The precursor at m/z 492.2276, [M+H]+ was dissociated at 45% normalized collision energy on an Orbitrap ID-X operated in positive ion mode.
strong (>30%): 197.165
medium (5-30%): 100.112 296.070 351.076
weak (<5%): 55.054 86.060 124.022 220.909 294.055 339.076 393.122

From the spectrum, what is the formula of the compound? C23H33N5O5S. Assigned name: N-[3-(AZEPAN-1-YL)BUTYL]-5-[4-(MORPHOLINE-4-SULFONYL)PHENYL]-1,3,4-OXADIAZOLE-2-CARBOXAMIDE. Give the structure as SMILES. CC(CCNC(=O)c1nnc(-c2ccc(S(=O)(=O)N3CCOCC3)cc2)o1)N1CCCCCC1.
